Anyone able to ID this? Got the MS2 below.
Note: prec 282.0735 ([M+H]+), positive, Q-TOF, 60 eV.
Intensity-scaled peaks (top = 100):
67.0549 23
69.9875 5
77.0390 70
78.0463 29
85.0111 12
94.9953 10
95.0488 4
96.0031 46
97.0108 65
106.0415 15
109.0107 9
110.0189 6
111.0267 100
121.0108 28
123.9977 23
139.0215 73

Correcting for [M+H]+, the parent compound comes out at 282.0735 - 1.0073 = 281.0662 Da.
Accurate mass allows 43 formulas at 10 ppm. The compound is C12H15N3OS2 (+2.0 ppm, 7 rings plus double bonds).
Fragment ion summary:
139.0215 C7H7OS+, loss of C5H9N3S
123.9977 C4H2N3S+, loss of C8H14OS
121.0108 C7H5S+, loss of C5H11N3OS
111.0267 C6H7S+, loss of C6H9N3OS
109.0107 C6H5S+, loss of C6H11N3OS
97.0108 C5H5S+, loss of C7H11N3OS
96.0031 C5H4S+, loss of C7H12N3OS
94.9953 C5H3S+, loss of C7H13N3OS
85.0111 C4H5S+, loss of C8H11N3OS
Bond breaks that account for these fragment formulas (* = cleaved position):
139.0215 *C(=O)c1sccc1CC
111.0267 *c1sccc1CC
109.0107 *c1sccc1CC
97.0108 *Cc1ccsc1*
Result: 3-ethyl-N-[5-(propan-2-yl)-1,3,4-thiadiazol-2-yl]thiophene-2-carboxamide | C12H15N3OS2 | CCc1ccsc1C(=O)Nc1nnc(C(C)C)s1
